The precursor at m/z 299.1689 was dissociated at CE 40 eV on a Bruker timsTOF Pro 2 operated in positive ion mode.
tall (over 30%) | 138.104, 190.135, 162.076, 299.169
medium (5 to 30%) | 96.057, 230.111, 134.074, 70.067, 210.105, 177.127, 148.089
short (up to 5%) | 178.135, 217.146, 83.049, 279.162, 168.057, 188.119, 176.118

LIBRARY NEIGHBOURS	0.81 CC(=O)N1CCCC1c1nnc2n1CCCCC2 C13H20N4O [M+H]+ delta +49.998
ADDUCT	[M+H]+
NEUTRAL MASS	298.1605
FORMULA	C14H20F2N4O
FRAGMENTS	70.067 C4H8N+
DIAGNOSTIC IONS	70.067 = pyrrolinium (proline/pyrrolidine immonium)
SMILES	CC(F)(F)C(=O)N1CCCC1c1nnc2n1CCCCC2
